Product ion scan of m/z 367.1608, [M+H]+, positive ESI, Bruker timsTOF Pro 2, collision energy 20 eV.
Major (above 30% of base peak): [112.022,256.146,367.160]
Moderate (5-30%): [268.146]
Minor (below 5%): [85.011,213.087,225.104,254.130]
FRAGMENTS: 268.146 C13H19FN3O2+; 256.146 C12H19FN3O2+; 225.104 C11H14FN2O2+
FORMULA: C17H23FN4O2S
RDBE: 8
GROUPS: amide; tertiary amine; pyrrolidine; thiazole
SMILES: Cc1ncsc1CN1CC(F)CC1CN(C)C(=O)c1c(C)noc1C
